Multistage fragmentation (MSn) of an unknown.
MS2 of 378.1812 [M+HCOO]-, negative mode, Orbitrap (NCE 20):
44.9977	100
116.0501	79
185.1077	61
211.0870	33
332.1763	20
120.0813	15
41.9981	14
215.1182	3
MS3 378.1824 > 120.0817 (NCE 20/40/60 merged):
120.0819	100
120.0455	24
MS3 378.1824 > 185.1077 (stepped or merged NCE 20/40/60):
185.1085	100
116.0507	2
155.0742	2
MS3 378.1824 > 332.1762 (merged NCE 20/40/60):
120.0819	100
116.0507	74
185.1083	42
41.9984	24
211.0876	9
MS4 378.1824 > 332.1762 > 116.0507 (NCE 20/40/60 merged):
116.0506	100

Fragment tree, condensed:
C22H24N3O3- -(C14H14N2O3)-> C8H10N-
C22H24N3O3- -(C10H11NO3)-> C12H13N2-
C22H24N3O3- -(CH2O2)-> C21H22N3O- -(C13H16N2O)-> C8H6N-
formula	C21H23N3O
smiles	CCc1ccc(NC(=O)N2CCCC2C(C#N)c2ccccc2)cc1
